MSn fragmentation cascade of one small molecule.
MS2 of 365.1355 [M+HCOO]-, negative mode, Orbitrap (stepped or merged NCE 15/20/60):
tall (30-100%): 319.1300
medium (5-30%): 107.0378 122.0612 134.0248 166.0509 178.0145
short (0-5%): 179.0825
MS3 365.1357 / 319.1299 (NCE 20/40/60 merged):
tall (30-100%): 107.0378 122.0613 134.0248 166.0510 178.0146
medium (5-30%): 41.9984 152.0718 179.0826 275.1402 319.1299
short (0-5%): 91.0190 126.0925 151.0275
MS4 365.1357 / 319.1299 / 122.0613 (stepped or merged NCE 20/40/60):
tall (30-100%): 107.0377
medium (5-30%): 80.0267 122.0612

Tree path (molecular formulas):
C17H21N2O7-, minus CH2O2 gives C16H19N2O5-, minus C9H11NO4 gives C7H8NO-
{"formula": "C16H20N2O5", "smiles": "COc1cc(NC(=O)CN2CCCCCC2=O)ccc1C(=O)O"}
